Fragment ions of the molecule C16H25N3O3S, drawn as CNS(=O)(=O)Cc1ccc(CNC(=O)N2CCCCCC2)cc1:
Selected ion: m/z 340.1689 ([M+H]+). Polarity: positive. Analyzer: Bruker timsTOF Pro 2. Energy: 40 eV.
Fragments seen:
> 245.165/7 (C15H21N2O+)
> 198.059/11 (C9H12NO2S+)
> 167.017/7 (C8H7O2S+)
> 126.092/100 (C7H12NO+)
> 121.066/2
> 120.057/5
> 119.050/6 (C8H7O+)
> 104.062/42 (C8H8+)
> 103.055/2 (C8H7+)
> 100.113/61 (C6H14N+)
> 98.097/23 (C6H12N+)
> 91.055/5 (C7H7+)
> 83.086/15 (C6H11+)
> 81.070/2 (C6H9+)
